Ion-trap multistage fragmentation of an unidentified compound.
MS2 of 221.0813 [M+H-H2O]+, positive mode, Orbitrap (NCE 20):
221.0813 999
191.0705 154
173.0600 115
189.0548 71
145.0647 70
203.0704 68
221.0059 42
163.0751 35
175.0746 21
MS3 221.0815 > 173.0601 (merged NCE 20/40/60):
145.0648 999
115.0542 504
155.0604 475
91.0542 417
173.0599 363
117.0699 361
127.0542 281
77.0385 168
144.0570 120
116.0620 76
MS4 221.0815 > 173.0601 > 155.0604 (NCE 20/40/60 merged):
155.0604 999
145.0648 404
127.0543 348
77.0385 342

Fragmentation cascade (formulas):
C12H13O4+ -(CH4O2)-> C11H9O2+
- Suggest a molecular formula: C12H14O5
- Assigned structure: COc1cc2c(c(O)c1CO)C(=O)CCC2O
- Name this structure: (4R)-4,8-dihydroxy-7-(hydroxymethyl)-6-methoxy-1,2,3,4-tetrahydronaphthalen-1-one
